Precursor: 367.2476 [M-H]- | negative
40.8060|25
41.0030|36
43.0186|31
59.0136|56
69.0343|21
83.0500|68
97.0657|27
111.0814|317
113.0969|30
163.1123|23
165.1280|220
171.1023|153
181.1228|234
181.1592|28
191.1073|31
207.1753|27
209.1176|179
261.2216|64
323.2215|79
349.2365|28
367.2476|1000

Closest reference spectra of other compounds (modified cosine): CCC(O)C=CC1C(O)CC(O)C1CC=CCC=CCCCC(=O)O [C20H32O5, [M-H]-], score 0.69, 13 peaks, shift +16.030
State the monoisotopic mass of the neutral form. 368.2563
Proposed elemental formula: C21H36O5
Deduce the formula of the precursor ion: C21H35O5-
What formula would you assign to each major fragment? 209.1176 C12H17O3-; 181.1228 C11H17O2-; 171.1023 C9H15O3-; 165.1280 C11H17O-; 111.0814 C7H11O-
Which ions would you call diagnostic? 59.0136 = acetate or sugar cross-ring ion
Exam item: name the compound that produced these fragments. Carboprost
Best-matching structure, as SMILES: CCCCCC(C)(O)C=CC1C(O)CC(O)C1CC=CCCCC(=O)O
Instrument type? Orbitrap ID-X, MSn scans merged into one pseudo-MS2
CE: merged NCE 20/40/45/60
